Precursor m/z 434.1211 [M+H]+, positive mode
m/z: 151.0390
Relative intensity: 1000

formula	C22H18F3NO5
precursor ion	C22H19F3NO5+
fragments	151.0390 C8H7O3+
smiles	COc1cccc(Oc2ccc(C(F)(F)F)cc2NC(=O)c2ccc(O)c(OC)c2)c1
instrument	Orbitrap ID-X
collision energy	NCE 20%
